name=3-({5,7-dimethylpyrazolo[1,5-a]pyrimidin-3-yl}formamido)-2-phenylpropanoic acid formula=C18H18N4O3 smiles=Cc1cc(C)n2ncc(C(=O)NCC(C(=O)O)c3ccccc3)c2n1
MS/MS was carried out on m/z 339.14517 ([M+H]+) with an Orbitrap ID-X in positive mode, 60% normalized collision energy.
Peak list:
Masse 192.07638 Int. 100; Masse 174.06590 Int. 51; Masse 164.08151 Int. 7; Masse 146.07091 Int. 6; Masse 78.03345 Int. 6; Masse 119.05998 Int. 4; Masse 103.05383 Int. 3
